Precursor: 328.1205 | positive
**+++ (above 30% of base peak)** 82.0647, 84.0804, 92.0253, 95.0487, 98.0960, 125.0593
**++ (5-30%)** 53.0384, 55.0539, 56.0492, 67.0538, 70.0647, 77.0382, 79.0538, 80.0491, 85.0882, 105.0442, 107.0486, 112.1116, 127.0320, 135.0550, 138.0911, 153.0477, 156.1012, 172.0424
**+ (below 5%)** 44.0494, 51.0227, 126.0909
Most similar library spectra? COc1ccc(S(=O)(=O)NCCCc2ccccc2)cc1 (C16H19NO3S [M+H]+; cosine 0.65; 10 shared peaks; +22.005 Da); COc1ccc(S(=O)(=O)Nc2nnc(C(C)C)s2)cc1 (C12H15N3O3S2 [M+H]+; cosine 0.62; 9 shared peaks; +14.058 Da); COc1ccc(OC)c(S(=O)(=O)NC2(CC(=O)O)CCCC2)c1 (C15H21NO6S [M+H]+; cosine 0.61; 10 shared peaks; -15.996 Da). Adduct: [M+H]+. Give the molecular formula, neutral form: C15H21NO5S. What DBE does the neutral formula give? 6. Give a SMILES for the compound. O=S(=O)(c1cccc(OC)c1)N1CCC(CCC(=O)O)CC1. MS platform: Orbitrap ID-X. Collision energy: NCE 60%.
